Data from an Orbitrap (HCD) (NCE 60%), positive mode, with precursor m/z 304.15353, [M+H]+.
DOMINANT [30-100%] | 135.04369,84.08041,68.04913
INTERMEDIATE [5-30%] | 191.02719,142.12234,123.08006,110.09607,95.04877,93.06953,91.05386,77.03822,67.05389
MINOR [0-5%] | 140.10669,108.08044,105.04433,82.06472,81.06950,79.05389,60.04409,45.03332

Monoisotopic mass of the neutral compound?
303.1471
What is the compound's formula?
C17H21NO4
Calculate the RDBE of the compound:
8
Structural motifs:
amide, methoxy, benzene ring, piperidine, pyrrolidine
Resolved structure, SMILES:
COC1CC2CCC(C1)N2C(=O)Cc1ccc2c(c1)OCO2
